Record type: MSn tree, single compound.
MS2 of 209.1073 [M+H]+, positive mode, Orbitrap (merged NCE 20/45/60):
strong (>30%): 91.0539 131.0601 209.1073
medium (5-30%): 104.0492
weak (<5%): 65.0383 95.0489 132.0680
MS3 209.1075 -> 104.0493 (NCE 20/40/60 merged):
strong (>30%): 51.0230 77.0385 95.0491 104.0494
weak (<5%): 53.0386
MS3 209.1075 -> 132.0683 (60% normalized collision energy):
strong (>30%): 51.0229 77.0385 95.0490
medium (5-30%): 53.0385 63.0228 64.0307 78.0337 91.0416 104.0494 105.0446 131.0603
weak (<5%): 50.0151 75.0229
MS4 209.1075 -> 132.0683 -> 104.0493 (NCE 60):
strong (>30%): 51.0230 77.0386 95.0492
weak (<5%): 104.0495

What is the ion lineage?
C14H13N2+ -(C6H5)-> C8H8N2+ -(CH2N)-> C7H6N+
Formula	C14H12N2
Smiles	c1ccc(Cc2nc3ccccc3[nH]2)cc1
Name	Bendazol
Reported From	Illicium verum
